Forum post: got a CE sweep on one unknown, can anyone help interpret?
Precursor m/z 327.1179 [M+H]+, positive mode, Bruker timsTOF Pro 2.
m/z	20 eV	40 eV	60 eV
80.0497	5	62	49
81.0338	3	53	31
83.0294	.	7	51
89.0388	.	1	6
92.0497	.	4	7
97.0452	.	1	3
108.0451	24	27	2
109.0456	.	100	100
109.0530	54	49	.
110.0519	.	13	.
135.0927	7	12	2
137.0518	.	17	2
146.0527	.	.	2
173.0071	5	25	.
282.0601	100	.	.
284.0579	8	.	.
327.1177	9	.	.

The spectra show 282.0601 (C13H13FNO3S+) as the strongest signal at low energy, with 109.0456 (C7H6F+) taking its place at high energy.
From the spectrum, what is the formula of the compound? C15H19FN2O3S. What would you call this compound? N-[2-(dimethylamino)-2-(furan-2-yl)ethyl]-2-fluoro-5-methylbenzene-1-sulfonamide. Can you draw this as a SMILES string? Cc1ccc(F)c(S(=O)(=O)NCC(c2ccco2)N(C)C)c1.
